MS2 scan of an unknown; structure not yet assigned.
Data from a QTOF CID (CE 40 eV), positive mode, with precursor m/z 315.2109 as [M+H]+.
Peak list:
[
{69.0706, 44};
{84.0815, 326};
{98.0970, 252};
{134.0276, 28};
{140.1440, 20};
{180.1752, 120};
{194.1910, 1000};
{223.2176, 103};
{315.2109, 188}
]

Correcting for [M+H]+, the parent compound comes out at 315.2109 - 1.0073 = 314.2036 Da.
10 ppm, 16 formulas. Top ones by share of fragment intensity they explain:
C14H24F2N6 +1.8 ppm, 75%
C16H30N2O2S +2.6 ppm, 80%
C16H27FN2O3 +9.7 ppm, 79%
C16H30N2O2S was retained as the molecular formula: +2.6 ppm, RDBE 3, best fragment agreement.
Major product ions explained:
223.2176 C14H27N2+, loss of C2H4O2S
194.1910 C13H24N+, loss of C3H7NO2S
180.1752 C12H22N+, loss of C4H9NO2S
98.0970 C6H12N+, loss of C10H19NO2S
84.0815 C5H10N+, loss of C11H21NO2S; tetrahydropyridinium (piperidine type)
69.0706 C5H9+, loss of C11H22N2O2S
So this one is 2-[1-(3-cyclopentylpropyl)piperidin-3-yl]-1lambda6,2-thiazolidine-1,1-dione, C16H30N2O2S, with SMILES O=S1(=O)CCCN1C1CCCN(CCCC2CCCC2)C1.
